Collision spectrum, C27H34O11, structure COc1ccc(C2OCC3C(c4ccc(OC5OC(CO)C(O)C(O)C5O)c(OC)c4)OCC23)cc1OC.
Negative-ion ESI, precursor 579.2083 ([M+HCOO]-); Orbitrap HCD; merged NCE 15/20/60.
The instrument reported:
44.9978 100
71.0135 4
101.0239 4
121.0292 43
122.0368 5
161.0449 22
207.0496 11
356.1240 42
356.1715 4
371.1475 92
579.2072 22
